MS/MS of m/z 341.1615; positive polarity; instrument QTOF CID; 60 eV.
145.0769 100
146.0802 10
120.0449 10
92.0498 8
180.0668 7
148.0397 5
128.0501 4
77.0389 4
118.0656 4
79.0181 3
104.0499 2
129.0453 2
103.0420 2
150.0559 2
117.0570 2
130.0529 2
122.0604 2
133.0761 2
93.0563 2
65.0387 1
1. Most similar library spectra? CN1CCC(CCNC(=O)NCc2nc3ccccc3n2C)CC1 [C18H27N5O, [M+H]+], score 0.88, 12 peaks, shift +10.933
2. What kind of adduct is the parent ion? [M+H]+
3. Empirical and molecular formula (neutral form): C18H20N4O3
4. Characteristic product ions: 77.0389 = phenyl
5. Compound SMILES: COC(=O)c1c(C)[nH]c(C(=O)NCc2nc3ccccc3n2C)c1C
